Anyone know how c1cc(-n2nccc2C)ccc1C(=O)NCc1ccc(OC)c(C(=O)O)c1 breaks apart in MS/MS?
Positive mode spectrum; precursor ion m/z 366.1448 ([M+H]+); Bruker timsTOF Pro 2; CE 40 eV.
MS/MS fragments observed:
#m/z;relative abundance;ion
105.034;5;C7H5O+
133.029;54;C8H5O2+
165.055;100;C9H9O3+
185.072;39;C11H9N2O+
348.135;7;C20H18N3O3+
Collision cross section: 179.9
